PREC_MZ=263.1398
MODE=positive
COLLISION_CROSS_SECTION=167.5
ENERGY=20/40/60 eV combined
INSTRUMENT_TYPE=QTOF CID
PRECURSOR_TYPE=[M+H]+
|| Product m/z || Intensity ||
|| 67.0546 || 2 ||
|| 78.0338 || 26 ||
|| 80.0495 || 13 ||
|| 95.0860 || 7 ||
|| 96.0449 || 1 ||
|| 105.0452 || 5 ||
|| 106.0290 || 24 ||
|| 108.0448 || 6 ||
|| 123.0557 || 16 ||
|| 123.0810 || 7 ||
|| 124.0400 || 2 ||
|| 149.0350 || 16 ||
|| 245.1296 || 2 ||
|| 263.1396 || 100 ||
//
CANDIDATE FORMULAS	C7H18N8OS (+0.4 ppm), C14H18N2O3 (+3.0 ppm), C9H19ClN6O (+6.2 ppm), C11H22N2O3S (-9.9 ppm); 14 CHNOPSFCl formulas within 10 ppm
FORMULA	C14H18N2O3
FRAGMENTS	123.0557 C6H7N2O+, 106.0290 C6H4NO+, 95.0860 C7H11+, 80.0495 C5H6N+, 78.0338 C5H4N+
SMILES	O=C(NC1CCCCCC1C(=O)O)c1cccnc1
